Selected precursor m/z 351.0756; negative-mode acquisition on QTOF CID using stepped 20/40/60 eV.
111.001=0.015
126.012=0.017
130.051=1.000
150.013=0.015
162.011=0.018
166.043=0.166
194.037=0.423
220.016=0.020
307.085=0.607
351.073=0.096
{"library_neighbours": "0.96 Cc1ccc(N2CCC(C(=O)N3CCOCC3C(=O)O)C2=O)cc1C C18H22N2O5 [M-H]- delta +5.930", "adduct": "[M-H]-", "formula": "C16H17ClN2O5", "fragments": "307.085 C15H16ClN2O3-; 194.037 C10H9ClNO-; 166.043 C9H9ClN-; 130.051 C5H8NO3-", "smiles": "O=C(O)C1COCCN1C(=O)C1CCN(c2ccc(Cl)cc2)C1=O"}
